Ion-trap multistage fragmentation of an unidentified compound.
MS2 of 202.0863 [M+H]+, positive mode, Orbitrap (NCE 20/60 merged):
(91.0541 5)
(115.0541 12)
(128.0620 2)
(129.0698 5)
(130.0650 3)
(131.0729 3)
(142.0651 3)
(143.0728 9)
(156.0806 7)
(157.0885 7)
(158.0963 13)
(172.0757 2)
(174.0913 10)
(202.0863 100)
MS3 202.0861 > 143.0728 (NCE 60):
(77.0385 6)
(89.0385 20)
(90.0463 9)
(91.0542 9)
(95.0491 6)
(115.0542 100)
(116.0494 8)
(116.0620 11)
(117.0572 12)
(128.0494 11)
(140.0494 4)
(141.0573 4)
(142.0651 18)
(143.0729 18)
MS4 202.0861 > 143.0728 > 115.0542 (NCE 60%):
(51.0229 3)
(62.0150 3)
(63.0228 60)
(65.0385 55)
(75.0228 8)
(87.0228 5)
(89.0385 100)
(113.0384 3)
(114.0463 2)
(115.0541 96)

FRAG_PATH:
C12H12NO2+ -(C2H3O2)-> C10H9N+ -(CH2N)-> C9H7+
Q: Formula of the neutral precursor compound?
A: C12H11NO2
Q: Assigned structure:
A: Cc1nc2ccccc2c(C(=O)O)c1C
